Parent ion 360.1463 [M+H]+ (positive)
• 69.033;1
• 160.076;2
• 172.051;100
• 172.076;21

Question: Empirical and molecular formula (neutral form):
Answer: C20H17N5O2
Question: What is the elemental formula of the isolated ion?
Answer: C20H18N5O2+
Question: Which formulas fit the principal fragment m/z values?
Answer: 172.076 C11H10NO+; 172.051 C9H6N3O+
Question: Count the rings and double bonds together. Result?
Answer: 15
Question: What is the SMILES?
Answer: O=C(NCCc1coc(-c2ccccc2)n1)c1ccccc1-n1cncn1
Question: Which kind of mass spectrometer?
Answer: Orbitrap ID-X
Question: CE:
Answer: NCE 30
